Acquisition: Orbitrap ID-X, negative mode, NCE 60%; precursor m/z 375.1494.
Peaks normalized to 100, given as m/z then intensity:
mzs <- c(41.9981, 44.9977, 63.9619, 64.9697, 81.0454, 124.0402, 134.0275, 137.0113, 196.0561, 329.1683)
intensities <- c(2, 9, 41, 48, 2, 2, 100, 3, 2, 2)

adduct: [M-H]-
formula: C18H24N4O3S
fragments: 134.0275 C4H8NO2S-; 64.9697 HO2S-; 63.9619 O2S-
diagnostic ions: 41.9981 = cyanate
smiles: Cn1cc(CCCNC(=O)c2cccc(S(=O)(=O)N3CCCC3)c2)cn1
